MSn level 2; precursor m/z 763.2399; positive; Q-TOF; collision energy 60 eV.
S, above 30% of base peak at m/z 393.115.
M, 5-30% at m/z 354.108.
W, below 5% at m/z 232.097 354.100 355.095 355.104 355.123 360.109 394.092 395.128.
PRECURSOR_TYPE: [2M+Na]+. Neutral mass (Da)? 370.1241. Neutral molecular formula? C19H16F2N4O2. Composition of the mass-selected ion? C38H32F4N8NaO4+.
